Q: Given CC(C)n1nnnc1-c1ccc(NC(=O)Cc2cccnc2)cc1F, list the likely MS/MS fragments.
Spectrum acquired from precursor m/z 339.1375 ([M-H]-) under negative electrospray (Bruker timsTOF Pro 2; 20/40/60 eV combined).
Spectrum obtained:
# Dominant (>30%)
92.0510 [C6H6N-] 176.0276 339.1392 [C17H16FN6O-]
# Intermediate (5-30%)
128.0258 135.0363 254.0744 268.0784
# Minor (<5%)
101.0150
Ion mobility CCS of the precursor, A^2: 186.9
